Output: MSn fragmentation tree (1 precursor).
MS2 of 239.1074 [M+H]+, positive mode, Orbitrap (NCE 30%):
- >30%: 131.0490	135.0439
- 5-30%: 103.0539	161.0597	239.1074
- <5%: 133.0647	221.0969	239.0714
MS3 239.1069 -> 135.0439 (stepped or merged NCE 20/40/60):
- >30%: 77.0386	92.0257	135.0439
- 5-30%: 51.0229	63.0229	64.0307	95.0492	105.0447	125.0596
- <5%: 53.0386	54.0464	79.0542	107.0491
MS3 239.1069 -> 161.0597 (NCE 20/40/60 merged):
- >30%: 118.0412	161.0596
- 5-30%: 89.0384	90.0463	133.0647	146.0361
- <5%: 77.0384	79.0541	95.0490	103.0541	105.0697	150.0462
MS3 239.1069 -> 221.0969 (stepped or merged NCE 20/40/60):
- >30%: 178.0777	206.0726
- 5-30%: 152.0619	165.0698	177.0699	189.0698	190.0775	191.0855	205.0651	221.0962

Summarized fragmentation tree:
C16H15O2+ -(C8H8)-> C8H7O2+
C16H15O2+ -(C6H6)-> C10H9O2+
C16H15O2+ -(H2O)-> C16H13O+
Formula	C16H14O2
Smiles	COc1ccc(C(=O)C=Cc2ccccc2)cc1
Name	4'-Methoxychalcone
